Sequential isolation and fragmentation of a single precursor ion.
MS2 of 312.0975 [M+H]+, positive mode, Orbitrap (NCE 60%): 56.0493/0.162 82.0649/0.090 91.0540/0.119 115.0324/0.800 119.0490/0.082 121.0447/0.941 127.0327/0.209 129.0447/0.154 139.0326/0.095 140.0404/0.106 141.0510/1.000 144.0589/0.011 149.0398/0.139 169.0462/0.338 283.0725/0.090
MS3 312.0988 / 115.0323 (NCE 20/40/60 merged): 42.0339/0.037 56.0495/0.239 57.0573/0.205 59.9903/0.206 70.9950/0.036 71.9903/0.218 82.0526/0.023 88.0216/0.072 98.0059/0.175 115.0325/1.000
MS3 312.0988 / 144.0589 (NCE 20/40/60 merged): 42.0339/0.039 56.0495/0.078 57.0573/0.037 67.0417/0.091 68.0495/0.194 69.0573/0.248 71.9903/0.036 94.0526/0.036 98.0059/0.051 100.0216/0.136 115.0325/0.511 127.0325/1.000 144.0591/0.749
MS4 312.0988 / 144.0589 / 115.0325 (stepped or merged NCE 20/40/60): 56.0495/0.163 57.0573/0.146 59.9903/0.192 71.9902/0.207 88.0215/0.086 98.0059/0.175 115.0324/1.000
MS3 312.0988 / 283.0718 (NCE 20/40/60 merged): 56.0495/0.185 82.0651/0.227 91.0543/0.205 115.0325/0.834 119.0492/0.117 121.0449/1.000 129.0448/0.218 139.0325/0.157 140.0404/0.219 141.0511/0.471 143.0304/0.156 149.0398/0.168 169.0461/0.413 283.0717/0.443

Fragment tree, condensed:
C14H16F2N3OS+, minus C10H9F2NO gives C4H7N2S+
C14H16F2N3OS+, minus C9H6F2O gives C5H10N3S+, minus CH3N gives C4H7N2S+
C14H16F2N3OS+, minus CH3N gives C13H13F2N2OS+
- Formula: C14H15F2N3OS
- In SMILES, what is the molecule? NCCc1c[nH]c(=S)n1C1COc2c(F)cc(F)cc2C1
- Which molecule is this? Etamicastat
